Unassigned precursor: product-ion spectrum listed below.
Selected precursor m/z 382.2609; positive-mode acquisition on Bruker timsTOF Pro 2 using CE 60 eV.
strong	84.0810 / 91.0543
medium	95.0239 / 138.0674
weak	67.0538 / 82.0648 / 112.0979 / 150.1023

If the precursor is [M+H]+, then M = 382.2609 - 1.0073 = 381.2536 Da.
Searched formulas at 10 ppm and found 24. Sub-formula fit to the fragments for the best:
C19H32FN5O2 -1.0 ppm, 100%
C22H31N5O +2.0 ppm, 100%
C20H36N3O2P -2.3 ppm, 100%
C21H36ClN3O -2.8 ppm, 100%
C19H35N5OS -6.8 ppm, 100%
Result: C22H31N5O (+2.0 ppm, RDBE 10). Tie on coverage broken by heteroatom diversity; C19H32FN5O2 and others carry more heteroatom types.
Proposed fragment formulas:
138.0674 C6H8N3O+, loss of C16H24N2
95.0239 C4H3N2O+, loss of C18H29N3
91.0543 C7H7+, loss of C15H25N5O; benzyl/tropylium
84.0810 C5H10N+, loss of C17H22N4O; tetrahydropyridinium (piperidine type)
82.0648 C5H8N+, loss of C17H24N4O
Parts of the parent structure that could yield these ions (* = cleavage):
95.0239 *C(=O)c1ccn(*)n1
91.0543 *Cc1ccccc1
84.0810 *C1CCCNC1
82.0648 *C1CCCNC1
The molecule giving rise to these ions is CC1CCN(C(=O)c2ccn(C3CCCNC3)n2)CCN1Cc1ccccc1 (C22H31N5O).
